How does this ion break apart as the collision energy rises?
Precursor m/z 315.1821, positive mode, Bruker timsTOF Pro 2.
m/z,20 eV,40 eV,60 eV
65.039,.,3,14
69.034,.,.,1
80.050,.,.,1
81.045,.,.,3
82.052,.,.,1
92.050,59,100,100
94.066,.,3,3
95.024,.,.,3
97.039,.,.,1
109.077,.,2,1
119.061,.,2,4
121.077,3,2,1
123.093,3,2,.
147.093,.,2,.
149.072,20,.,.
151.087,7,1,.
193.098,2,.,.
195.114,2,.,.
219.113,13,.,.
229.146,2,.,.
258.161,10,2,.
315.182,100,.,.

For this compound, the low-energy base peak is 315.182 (C17H23N4O2+) and the high-energy base peak is 92.050 (C6H6N+).
Adduct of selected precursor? [M+H]+. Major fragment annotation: 219.113 C12H15N2O2+, 149.072 C8H9N2O+, 92.050 C6H6N+, 65.039 C5H5+. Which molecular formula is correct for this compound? C17H22N4O2. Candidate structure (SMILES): CCn1nccc1C1OCCC1C(=O)N(C)Cc1cccnc1.
